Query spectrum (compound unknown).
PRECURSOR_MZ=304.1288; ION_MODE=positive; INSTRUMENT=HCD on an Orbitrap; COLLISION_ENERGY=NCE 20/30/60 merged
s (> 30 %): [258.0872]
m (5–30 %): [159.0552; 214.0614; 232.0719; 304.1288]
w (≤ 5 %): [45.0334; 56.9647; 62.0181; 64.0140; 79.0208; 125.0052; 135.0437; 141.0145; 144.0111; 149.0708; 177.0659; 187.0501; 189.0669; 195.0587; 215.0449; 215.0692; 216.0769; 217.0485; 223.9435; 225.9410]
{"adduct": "[M+H]+", "formula": "C15H17N3O4", "smiles": "CCOCCn1cnc2c(oc3nc(OC)cc(C)c32)c1=O"}
